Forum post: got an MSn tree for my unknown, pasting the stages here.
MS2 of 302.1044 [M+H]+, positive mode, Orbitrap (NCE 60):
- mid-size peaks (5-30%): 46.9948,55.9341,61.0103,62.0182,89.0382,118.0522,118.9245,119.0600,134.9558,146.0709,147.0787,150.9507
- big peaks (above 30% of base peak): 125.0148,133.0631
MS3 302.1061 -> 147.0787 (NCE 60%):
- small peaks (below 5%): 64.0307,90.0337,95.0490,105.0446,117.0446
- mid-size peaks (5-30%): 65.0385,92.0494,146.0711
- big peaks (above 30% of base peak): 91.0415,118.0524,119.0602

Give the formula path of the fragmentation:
C16H17ClN3O+ -(C8H8ClO)-> C8H9N3+
Q: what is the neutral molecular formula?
C16H16ClN3O
Give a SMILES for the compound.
OCCNc1nc2ccccc2n1Cc1cccc(Cl)c1
